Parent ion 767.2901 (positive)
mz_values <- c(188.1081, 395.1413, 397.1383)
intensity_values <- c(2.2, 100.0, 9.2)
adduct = [2M+Na]+
neutral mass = 372.1508
formula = C20H24N2O3S
smiles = Cc1ccc(C)c(S(=O)(=O)NC(CN2CCCC2=O)c2ccccc2)c1
name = 2,5-dimethyl-N-[2-(2-oxopyrrolidin-1-yl)-1-phenylethyl]benzene-1-sulfonamide
instrument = Bruker timsTOF Pro 2
collision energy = stepped 20/40/60 eV
ccs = 263.9
